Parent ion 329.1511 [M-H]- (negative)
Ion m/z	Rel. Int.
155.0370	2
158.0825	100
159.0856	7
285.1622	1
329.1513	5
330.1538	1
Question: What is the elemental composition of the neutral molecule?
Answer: C18H22N2O4
Question: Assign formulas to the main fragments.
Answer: 158.0825 C7H12NO3-
Question: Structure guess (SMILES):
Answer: Cn1cc(CC(=O)N(CC(=O)O)C2CCOCC2)c2ccccc21
Question: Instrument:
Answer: Bruker timsTOF Pro 2
Question: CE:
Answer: stepped 20/40/60 eV
Question: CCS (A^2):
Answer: 183.3
